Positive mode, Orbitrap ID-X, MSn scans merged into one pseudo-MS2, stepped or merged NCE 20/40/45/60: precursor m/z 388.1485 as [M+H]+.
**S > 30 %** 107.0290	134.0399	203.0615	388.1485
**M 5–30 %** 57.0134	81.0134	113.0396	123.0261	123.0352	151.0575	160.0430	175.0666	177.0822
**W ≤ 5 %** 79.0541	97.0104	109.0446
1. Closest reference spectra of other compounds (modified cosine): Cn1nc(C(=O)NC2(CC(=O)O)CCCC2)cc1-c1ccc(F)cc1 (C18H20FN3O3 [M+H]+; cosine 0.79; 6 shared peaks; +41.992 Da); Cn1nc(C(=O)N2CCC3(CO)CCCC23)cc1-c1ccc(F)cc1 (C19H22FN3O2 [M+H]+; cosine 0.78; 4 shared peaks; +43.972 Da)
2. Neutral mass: 387.1417
3. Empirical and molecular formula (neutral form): C20H22FN3O2S
4. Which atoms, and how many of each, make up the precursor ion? C20H23FN3O2S+
5. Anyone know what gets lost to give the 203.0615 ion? C9H15NOS
6. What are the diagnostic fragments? 109.0446 = fluorobenzyl
7. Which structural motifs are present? amide, alcohol, benzene ring, thiophene, pyrazole, aryl fluoride
8. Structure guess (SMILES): Cn1nc(-c2ccc(F)cc2)cc1C(=O)NCCC(CCO)c1cccs1
